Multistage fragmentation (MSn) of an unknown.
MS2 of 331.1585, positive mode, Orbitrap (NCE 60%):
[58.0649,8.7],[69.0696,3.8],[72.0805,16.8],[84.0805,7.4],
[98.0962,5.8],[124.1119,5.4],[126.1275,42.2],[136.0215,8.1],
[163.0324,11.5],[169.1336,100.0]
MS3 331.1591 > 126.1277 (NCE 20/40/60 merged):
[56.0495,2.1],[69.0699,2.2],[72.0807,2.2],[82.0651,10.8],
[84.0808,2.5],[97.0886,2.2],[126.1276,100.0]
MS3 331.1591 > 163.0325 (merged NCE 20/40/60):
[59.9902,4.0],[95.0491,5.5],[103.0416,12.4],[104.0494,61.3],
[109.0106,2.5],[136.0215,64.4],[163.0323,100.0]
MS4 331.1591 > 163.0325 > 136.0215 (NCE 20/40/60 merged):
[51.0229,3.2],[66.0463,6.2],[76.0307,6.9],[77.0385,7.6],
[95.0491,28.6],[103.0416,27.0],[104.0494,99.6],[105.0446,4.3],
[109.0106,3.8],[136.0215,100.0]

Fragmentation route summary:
C17H23N4OS+ -(C9H7N3OS)-> C8H16N+
C17H23N4OS+ -(C9H16N2O)-> C8H7N2S+ -(CHN)-> C7H6NS+
1. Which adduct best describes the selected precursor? [M+H]+
2. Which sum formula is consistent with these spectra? C17H22N4OS
3. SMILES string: CCN1CCC(CNC(=O)c2nc(-c3ccccc3)ns2)CC1
